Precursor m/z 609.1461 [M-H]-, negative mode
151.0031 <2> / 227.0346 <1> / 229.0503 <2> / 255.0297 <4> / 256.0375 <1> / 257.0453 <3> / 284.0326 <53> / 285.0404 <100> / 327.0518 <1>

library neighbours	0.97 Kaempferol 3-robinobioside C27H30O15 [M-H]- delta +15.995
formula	C27H30O16
np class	Shikimates and Phenylpropanoids / Flavonoids / Flavonols
smiles	O=c1c(OC2OC(COC3OC(CO)C(O)C(O)C3O)C(O)C(O)C2O)c(-c2ccc(O)cc2)oc2cc(O)cc(O)c12
name	Kaempferol 3-O-gentiobioside
reported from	Senna alata, Tribulus terrestris, Meconopsis horridula, Meconopsis grandis and 4 more
instrument	Orbitrap ID-X
collision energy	NCE 45
